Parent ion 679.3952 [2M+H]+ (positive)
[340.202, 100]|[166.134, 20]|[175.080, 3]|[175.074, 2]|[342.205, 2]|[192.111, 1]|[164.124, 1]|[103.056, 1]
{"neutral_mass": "339.1947", "formula": "C20H25N3O2", "fragments": "340.202 C20H26N3O2+, 166.134 C9H16N3+", "smiles": "COc1ccccc1C1CC1C(=O)N1CCCC(c2cc(C)[nH]n2)C1", "instrument": "Bruker timsTOF Pro 2", "collision_energy": "40 eV", "ccs": "273.6"}
